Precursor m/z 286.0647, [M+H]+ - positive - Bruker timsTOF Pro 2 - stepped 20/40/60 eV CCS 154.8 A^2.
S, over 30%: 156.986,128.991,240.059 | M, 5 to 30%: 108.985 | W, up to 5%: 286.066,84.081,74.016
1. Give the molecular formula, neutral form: C13H13ClFNO3
2. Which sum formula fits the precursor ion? C13H14ClFNO3+
3. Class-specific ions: 84.081 = tetrahydropyridinium (piperidine type)
4. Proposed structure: O=C(O)C1CCCCN1C(=O)c1cccc(F)c1Cl
